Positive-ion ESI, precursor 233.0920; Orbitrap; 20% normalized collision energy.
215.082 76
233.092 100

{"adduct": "[M+H]+", "formula": "C12H12N2O3", "fragments": "215.082 C12H11N2O2+", "smiles": "COc1ccc(C)cc1-n1ccc(C(=O)O)n1", "name": "1-(2-methoxy-5-methylphenyl)-1H-pyrazole-3-carboxylic acid"}
